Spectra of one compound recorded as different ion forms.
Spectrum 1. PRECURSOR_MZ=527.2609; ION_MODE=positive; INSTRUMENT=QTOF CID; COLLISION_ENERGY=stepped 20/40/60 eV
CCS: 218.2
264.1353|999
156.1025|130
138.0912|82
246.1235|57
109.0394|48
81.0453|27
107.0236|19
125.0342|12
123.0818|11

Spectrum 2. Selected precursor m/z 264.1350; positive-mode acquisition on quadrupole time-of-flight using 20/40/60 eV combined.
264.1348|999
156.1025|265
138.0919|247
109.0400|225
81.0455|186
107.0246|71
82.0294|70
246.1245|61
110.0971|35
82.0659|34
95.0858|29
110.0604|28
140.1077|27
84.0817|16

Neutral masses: 263.1268 from 527.2609 as [2M+H]+; 263.1277 from 264.1350 as [M+H]+.
{"formula": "C13H17N3O3", "fragments": "from the [M+H]+ precursor, 156.1025 C8H14NO2+; 138.0919 C8H12NO+; 109.0400 C5H5N2O+; 107.0246 C5H3N2O+; 81.0455 C4H5N2+", "smiles": "O=C(O)CCC1CCCCN1C(=O)c1ccnnc1"}
